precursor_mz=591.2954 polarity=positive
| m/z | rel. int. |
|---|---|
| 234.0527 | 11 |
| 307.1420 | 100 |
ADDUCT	[2M+Na]+
NEUTRAL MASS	284.1525
FORMULA	C17H20N2O2
SMILES	Cc1[nH]c(=O)c(C(=O)NCC(C)C)cc1-c1ccccc1
INSTRUMENT	Bruker timsTOF Pro 2
COLLISION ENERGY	20/40/60 eV combined
CCS	296.9
